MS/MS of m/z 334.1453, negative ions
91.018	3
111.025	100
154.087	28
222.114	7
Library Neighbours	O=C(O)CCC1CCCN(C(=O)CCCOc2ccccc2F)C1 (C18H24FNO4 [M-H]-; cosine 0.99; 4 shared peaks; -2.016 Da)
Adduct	[M-H]-
Neutral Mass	335.1533
Candidate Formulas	C18H22FNO4 (-2.1 ppm), C9H21F4N7S (+3.1 ppm), C14H18FN7O2 (+5.9 ppm), C14H26FN3OS2 (+7.3 ppm), C15H26ClNO5 (+7.8 ppm); 44 CHNOPSFCl formulas within 10 ppm
Formula	C18H22FNO4
Groups	carboxylic acid, amide, benzene ring, piperidine, aryl fluoride
Smiles	O=C(O)C1CC12CCN(C(=O)CCCOc1cccc(F)c1)CC2
Instrument	Bruker timsTOF Pro 2
Collision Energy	40 eV
Ccs	193.2
